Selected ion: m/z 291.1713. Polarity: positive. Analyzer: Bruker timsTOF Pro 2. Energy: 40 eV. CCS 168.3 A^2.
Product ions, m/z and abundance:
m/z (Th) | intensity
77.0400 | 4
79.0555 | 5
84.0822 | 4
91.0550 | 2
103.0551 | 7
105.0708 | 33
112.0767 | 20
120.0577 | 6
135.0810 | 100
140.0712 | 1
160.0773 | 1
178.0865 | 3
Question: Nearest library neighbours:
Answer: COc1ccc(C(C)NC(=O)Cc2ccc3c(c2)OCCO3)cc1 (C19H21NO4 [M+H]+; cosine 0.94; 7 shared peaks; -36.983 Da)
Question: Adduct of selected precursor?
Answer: [M+H]+
Question: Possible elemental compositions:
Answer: C14H27O4P (-2.3 ppm), C15H27ClO3 (-2.9 ppm), C16H22N2O3 (+3.4 ppm), C13H23F5O (-9.9 ppm); 16 CHNOPSFCl formulas within 10 ppm
Question: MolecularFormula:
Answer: C16H22N2O3
Question: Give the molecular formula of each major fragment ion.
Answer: 135.0810 C9H11O+, 120.0577 C8H8O+, 112.0767 C6H10NO+, 105.0708 C8H9+, 103.0551 C8H7+
Question: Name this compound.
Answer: N1-[2-(4-methoxyphenyl)ethyl]-N'1-methylcyclobutane-1,1-dicarboxamide
Question: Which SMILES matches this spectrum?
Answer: CNC(=O)C1(C(=O)NCCc2ccc(OC)cc2)CCC1
